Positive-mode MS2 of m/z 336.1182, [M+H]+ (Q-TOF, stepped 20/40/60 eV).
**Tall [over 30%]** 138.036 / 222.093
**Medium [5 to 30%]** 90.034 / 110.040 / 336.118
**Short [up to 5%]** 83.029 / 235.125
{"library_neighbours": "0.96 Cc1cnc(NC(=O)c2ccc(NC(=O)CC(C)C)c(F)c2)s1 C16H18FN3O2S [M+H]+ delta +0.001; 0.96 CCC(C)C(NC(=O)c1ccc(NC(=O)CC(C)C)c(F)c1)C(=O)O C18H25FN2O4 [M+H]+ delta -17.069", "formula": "C16H18FN3O2S", "fragments": "222.093 C12H13FNO2+; 138.036 C7H5FNO+; 110.040 C6H5FN+", "rdbe": "9", "smiles": "CC(C)CC(=O)Nc1ccc(C(=O)N(C)c2nccs2)cc1F"}
